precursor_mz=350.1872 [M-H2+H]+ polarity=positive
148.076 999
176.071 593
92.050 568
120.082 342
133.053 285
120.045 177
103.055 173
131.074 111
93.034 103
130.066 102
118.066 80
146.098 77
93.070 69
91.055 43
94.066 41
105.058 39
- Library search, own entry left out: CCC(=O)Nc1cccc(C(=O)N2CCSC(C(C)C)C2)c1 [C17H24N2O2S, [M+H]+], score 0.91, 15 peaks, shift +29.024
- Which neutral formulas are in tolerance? C14H25N9S (+0.6 ppm), C21H25N3O2 (+2.6 ppm), C13H26F5N3O2 (+3.0 ppm), C14H22FN9O (+6.9 ppm), C14H30N3O5P (+9.3 ppm); 31 CHNOPSFCl formulas within 10 ppm
- Identify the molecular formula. C21H25N3O2
- Best-matching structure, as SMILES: CCC(=O)Nc1cccc(C(=O)NCC(C)N2CCc3ccccc32)c1
- Which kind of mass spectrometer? Bruker timsTOF Pro 2
- CE: 60 eV
- Collision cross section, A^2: 183.4
